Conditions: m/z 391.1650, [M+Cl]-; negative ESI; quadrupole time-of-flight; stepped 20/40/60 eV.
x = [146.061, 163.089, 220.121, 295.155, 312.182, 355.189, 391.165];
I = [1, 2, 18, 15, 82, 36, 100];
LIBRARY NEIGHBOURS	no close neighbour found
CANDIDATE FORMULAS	C23H26F2O (+1.2 ppm), C18H24N6O2 (-1.3 ppm), C10H25FN8O5 (+6.8 ppm), C10H29ClN10S (-8.4 ppm), C22H28O4 (-8.9 ppm); 47 CHNOPSFCl formulas within 10 ppm
FORMULA	C18H24N6O2
SMILES	CCc1nc2n(n1)CCCC2NC(=O)C(Cc1ccccc1)NC(N)=O
NAME	2-(carbamoylamino)-N-{2-ethyl-5H,6H,7H,8H-[1,2,4]triazolo[1,5-a]pyridin-8-yl}-3-phenylpropanamide
